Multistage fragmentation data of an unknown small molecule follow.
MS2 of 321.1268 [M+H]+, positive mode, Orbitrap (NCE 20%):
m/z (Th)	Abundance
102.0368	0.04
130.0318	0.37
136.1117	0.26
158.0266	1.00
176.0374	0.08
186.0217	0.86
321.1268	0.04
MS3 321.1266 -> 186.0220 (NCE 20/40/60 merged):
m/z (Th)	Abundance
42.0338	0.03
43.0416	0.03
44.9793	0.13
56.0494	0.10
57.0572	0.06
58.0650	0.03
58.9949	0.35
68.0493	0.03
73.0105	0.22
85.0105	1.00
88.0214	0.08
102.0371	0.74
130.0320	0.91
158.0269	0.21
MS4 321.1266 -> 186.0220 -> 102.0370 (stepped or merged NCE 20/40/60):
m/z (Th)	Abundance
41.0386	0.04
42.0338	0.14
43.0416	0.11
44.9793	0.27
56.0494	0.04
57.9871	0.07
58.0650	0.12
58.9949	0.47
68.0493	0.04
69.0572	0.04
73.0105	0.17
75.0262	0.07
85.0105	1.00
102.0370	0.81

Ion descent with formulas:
C16H21N2O3S+ -(C9H13N)-> C7H8NO3S+ -(C3O3)-> C4H8NS+
1. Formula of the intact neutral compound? C16H20N2O3S
2. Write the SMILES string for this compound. Cc1cc(C)c(NC(=O)CN2C(=O)CSC(C)C2=O)c(C)c1
